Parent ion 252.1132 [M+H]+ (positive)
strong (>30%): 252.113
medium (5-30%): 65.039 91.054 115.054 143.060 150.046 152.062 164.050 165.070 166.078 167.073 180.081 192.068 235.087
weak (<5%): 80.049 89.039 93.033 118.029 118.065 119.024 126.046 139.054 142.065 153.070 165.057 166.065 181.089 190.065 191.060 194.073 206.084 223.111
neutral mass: 251.1059
formula: C15H13N3O
smiles: Cc1ccc(-c2cc(-c3ccco3)nc(N)n2)cc1
name: 4-(Furan-2-yl)-6-(4-methylphenyl)pyrimidin-2-amine
instrument: Orbitrap ID-X, MSn scans merged into one pseudo-MS2
collision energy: merged NCE 20/40/60
